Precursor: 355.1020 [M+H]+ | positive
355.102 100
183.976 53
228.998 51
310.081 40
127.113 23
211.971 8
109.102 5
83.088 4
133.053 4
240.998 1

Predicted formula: C16H23BrN2O2. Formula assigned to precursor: C16H24BrN2O2+. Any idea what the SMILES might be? CC(CC1CCOCC1)NC(C(N)=O)c1cccc(Br)c1. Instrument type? Bruker timsTOF Pro 2. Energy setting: 20 eV. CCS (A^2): 176.2.
